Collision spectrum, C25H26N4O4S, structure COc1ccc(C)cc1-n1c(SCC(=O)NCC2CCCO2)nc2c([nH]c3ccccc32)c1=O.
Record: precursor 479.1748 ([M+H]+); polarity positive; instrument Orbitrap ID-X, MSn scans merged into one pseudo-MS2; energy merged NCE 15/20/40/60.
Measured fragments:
  75.0228 5 "C6H3+"
  89.0384 11 "C7H5+"
  102.0337 6
  116.0493 16
  130.0398 7
  143.0602 21
  171.0552 82
  176.0706 5
  189.0658 35
  199.0501 37
  378.0901 100 "C20H16N3O3S+"
  479.1744 8 "C25H27N4O4S+"
